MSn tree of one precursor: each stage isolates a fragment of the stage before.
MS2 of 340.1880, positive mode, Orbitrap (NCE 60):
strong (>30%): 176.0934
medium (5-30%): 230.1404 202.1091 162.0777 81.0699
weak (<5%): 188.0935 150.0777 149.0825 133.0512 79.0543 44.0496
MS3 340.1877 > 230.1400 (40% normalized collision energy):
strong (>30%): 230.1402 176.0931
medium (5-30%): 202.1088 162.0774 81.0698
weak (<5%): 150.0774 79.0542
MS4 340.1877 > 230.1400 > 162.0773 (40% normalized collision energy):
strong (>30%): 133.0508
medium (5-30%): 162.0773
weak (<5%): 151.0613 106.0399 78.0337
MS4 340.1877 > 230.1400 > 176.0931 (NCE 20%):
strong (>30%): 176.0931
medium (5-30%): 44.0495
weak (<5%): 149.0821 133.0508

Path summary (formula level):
C17H22N7O+ -(C5H6N2O)-> C12H16N5+ -(C5H8)-> C7H8N5+
C17H22N7O+ -(C5H6N2O)-> C12H16N5+ -(C4H6)-> C8H10N5+
1. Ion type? [M+H]+
2. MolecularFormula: C17H21N7O
3. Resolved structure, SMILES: O(CC1CCCN(c2ncnc3c2cnn3C)C1)c1ncc(C)cn1
